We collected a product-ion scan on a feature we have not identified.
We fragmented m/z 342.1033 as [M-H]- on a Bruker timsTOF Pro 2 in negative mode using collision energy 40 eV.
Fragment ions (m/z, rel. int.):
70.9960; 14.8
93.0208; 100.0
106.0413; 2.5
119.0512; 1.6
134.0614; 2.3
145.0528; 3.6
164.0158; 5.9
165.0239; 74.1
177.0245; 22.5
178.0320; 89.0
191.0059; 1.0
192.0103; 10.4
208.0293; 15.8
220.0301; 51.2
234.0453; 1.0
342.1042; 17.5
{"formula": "C16H17N5O2S", "smiles": "COc1ccccc1CCNC(=O)c1sc(-c2nnc[nH]2)nc1C"}
